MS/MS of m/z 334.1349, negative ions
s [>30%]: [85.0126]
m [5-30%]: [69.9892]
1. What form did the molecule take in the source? [M-H]-
2. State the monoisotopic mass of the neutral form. 335.1416
3. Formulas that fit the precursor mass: C10H24F2N3O5P (0.0 ppm), C15H21N5O2S (+1.7 ppm), C17H22ClN3O2 (+6.3 ppm); 48 CHNOPSFCl formulas within 10 ppm
4. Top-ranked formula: C15H21N5O2S
5. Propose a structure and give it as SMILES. Cc1nn(C)c(C)c1C1OCCC1NC(=O)c1snnc1CC
6. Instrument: Bruker timsTOF Pro 2
7. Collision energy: 40 eV
8. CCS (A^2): 181.1
